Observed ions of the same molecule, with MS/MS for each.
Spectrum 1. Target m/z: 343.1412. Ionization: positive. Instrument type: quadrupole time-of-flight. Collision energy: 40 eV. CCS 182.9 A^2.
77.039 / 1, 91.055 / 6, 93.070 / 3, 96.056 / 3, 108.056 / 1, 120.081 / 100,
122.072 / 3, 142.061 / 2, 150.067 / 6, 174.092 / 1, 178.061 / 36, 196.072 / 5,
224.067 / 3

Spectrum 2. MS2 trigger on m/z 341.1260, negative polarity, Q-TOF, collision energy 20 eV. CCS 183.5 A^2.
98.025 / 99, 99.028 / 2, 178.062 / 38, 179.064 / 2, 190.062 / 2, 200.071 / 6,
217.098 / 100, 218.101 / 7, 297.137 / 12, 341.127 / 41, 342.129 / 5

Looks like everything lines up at 342.1339 from 343.1412 as [M+H]+; 342.1333 from 341.1260 as [M-H]- neutral.
Question: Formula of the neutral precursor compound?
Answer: C17H18N4O4
Question: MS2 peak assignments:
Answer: from the [M-H]- precursor, 297.137 C16H17N4O2-, 217.098 C12H13N2O2-, 200.071 C12H10NO2-, 178.062 C8H8N3O2-, 98.025 C4H4NO2-
Question: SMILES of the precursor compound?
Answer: Cc1ccc(N2CC(C(=O)Nc3ccn(CC(=O)O)n3)CC2=O)cc1
